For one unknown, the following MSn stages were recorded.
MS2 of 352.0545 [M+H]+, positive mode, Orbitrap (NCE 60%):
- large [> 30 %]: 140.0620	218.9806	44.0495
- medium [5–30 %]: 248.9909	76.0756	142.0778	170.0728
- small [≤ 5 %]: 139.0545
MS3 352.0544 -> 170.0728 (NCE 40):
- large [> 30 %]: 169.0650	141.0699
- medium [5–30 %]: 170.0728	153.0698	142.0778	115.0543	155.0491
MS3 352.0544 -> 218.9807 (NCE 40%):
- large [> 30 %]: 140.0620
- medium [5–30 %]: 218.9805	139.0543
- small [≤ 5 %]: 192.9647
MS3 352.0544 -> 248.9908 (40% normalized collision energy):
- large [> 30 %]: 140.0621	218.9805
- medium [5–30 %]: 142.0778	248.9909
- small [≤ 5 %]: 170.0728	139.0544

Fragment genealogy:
C16H19BrNO3+ -(C4H9BrNO2)-> C12H10O+
C16H19BrNO3+ -(C5H11NO3)-> C11H8Br+
C16H19BrNO3+ -(C4H9NO2)-> C12H10BrO+
formula	C16H18BrNO3
class	Benzenoids > Naphthalenes
smiles	C(COC)NC(=O)Cc1c(OC)ccc2cc(Br)ccc12
